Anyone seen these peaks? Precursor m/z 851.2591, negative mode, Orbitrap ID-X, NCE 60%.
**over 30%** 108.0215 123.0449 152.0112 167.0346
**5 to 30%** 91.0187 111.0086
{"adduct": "[M-H]-", "neutral_mass": "852.2688", "formula": "C39H48O21", "smiles": "COC(=O)C1=COC(OC2OC(CO)C(O)C(O)C2O)C(=CCOC(=O)c2ccc(OC3OC(CO)C(O)C(O)C3O)c(OC)c2)C1CC(=O)OCCc1ccc(O)cc1"}
